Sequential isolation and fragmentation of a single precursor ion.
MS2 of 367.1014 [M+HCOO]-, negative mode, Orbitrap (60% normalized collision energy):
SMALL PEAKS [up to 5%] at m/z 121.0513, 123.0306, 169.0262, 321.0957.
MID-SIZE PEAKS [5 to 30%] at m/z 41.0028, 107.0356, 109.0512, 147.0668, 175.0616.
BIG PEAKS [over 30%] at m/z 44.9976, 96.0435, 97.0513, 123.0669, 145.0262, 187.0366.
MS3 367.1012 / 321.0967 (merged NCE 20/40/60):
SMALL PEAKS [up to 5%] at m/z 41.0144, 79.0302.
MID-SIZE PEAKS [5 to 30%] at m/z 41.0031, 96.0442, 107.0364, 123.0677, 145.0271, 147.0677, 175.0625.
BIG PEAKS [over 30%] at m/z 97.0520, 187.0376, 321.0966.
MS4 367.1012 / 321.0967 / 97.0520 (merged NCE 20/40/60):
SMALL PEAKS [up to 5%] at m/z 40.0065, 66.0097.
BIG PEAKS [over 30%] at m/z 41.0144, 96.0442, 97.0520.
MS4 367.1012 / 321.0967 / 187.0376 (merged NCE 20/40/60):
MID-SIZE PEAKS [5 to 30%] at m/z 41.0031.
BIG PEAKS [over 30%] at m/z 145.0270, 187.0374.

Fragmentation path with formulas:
C16H14F3N4O3-, minus CH2O2 gives C15H12F3N4O-, minus C12H7F3O gives C3H5N4-
{"formula": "C15H13F3N4O", "smiles": "Cc1nc(NCc2ccc(-c3cccc(C(F)(F)F)c3)o2)n[nH]1"}
